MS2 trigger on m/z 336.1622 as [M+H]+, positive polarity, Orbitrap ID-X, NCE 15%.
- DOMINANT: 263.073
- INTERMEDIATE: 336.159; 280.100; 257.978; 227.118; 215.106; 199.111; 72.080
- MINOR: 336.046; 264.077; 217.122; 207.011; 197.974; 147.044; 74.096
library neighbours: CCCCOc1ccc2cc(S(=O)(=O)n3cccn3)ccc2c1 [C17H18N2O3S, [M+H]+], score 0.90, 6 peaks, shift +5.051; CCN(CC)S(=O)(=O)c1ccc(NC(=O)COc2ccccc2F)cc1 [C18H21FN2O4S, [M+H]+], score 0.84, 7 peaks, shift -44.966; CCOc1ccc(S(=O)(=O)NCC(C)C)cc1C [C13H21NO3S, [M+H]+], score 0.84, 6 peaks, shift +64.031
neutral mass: 335.1555
candidate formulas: C16H27F2NS2 (-1.1 ppm), C18H25NO3S (-1.8 ppm), C9H24F2N5O4P (+4.6 ppm), C18H23ClFN3 (-4.6 ppm), C18H22FNO4 (+4.9 ppm); 19 CHNOPSFCl formulas within 5 ppm
formula: C18H25NO3S
fragments: 280.100 C14H18NO3S+; 263.073 C14H15O3S+; 199.111 C14H15O+; 72.080 C4H10N+
smiles: CCCCOc1ccc2cc(S(=O)(=O)NCC(C)C)ccc2c1
